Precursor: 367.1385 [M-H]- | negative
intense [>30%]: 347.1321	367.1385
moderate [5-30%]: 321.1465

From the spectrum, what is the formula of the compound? C17H19F3N4O2
Canonical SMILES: CN1CC=C(CNC(=O)c2ccc3c(c2)[nH]c(=O)n3CC(F)(F)F)CC1
MS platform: Orbitrap ID-X
Energy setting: 20% (normalized)
